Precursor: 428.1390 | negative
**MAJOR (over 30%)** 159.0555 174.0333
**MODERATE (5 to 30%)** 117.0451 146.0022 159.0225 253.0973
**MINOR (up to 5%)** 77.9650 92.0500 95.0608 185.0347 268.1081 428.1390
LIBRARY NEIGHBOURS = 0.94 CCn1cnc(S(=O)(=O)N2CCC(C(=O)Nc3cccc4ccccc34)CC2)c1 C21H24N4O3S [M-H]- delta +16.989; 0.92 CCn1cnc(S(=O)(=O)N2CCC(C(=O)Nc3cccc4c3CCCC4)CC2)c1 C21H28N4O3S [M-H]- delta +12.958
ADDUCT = [M-H]-
FORMULA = C20H23N5O4S
SMILES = CCn1cnc(S(=O)(=O)N2CCC(C(=O)Nc3cccc(-c4ccno4)c3)CC2)c1
NAME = 1-[(1-ETHYL-1H-IMIDAZOL-4-YL)SULFONYL]-N-[3-(1,2-OXAZOL-5-YL)PHENYL]PIPERIDINE-4-CARBOXAMIDE
INSTRUMENT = Orbitrap ID-X
COLLISION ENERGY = NCE 45
